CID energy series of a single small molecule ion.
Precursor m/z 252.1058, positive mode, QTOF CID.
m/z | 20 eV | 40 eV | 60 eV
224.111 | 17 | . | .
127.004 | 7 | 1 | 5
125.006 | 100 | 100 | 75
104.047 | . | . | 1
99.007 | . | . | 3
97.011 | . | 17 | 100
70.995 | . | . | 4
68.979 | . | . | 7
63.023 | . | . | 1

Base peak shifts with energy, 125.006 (C6H5OS+) first, then 97.011 (C5H5S+) at the top of the ramp.
Ionized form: [M+H-NH3]+. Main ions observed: 224.111 C12H18NOS+, 125.006 C6H5OS+, 97.011 C5H5S+. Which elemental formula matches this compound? C13H20N2O2S. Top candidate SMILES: CCC(NC(=O)c1cscc1C)(C(N)=O)C(C)C. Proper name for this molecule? 2-ethyl-3-methyl-2-[(4-methylthiophen-3-yl)formamido]butanamide.
